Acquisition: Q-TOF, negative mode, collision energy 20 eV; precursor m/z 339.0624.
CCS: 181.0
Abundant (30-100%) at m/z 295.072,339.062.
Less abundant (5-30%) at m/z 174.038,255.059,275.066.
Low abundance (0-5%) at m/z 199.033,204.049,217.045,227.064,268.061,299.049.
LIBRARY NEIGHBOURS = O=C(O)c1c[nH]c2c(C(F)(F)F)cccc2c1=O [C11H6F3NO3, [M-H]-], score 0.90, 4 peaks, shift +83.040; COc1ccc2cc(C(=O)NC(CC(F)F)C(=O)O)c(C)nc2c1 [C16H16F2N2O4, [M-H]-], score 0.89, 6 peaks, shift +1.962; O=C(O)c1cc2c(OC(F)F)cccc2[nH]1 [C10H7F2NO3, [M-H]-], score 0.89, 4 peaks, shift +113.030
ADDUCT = [M-H]-
CANDIDATE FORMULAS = C17H18ClFO2S (-1.0 ppm), C15H14F2N2O3S (+1.0 ppm), C11H17ClF4O5 (-1.1 ppm); 116 CHNOPSFCl formulas within 10 ppm
FORMULA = C15H14F2N2O3S
NEUTRAL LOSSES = CO2 (carbon dioxide) to 295.072
RDBE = 9
SMILES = Cc1nc(-c2cccs2)ccc1C(=O)NC(CC(F)F)C(=O)O
